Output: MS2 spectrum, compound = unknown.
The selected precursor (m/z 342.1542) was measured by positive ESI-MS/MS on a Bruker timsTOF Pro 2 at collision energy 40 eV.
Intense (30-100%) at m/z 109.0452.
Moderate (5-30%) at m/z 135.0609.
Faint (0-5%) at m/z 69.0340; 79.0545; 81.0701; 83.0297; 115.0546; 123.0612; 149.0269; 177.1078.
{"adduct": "[M+H]+", "neutral_mass": "341.1461", "precursor_ion": "C17H25FNO3S+", "fragments": "149.0269 C5H9O3S+, 135.0609 C9H8F+, 109.0452 C7H6F+, 81.0701 C6H9+, 69.0340 C4H5O+", "formula": "C17H24FNO3S", "rdbe": "6", "groups": "amide, sulfone, benzene ring, aryl fluoride", "smiles": "CC(CS(C)(=O)=O)C(=O)NC(c1ccccc1F)C1CCCC1", "name": "N-[cyclopentyl(2-fluorophenyl)methyl]-3-methanesulfonyl-2-methylpropanamide"}
